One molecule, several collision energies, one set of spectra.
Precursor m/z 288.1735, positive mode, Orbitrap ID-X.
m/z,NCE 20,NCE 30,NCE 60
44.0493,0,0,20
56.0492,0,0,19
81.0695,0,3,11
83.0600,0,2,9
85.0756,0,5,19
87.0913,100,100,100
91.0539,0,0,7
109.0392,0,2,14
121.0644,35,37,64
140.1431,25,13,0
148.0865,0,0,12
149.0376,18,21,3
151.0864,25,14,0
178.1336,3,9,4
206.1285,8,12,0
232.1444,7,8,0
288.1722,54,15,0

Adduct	[M+H]+
Fragments	149.0376 C4H9N2O2S+, 140.1431 C9H18N+, 87.0913 C4H11N2+, 85.0756 C4H9N2+, 81.0695 C6H9+, 56.0492 C3H6N+, 44.0493 C2H6N+
Formula	C13H25N3O2S
Smiles	O=S(=O)(N1CCNCC1)N1CCCCC1C1CCC1
